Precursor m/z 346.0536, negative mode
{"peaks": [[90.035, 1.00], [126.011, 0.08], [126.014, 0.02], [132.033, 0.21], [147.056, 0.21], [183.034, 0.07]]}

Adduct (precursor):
[M-H]-
Formulas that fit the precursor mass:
C15H14ClN5OS (+0.3 ppm), C12H20ClF2NO2S2 (+4.8 ppm), C10H8F3N7O4 (+5.4 ppm), C7H10ClF4N9O (-7.0 ppm), C12H17F4NO2S2 (-8.1 ppm); 103 CHNOPSFCl formulas within 10 ppm
Formula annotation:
C15H14ClN5OS
Peak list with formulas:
183.034 C8H8ClN2O-, 147.056 C8H7N2O-, 126.011 C6H5ClN-, 90.035 C6H4N-
Candidate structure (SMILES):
CNC(=O)c1ccc(NCc2nc(-c3cccs3)n[nH]2)cc1Cl
MS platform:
Bruker timsTOF Pro 2
Collision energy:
60 eV
CCS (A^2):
188.6
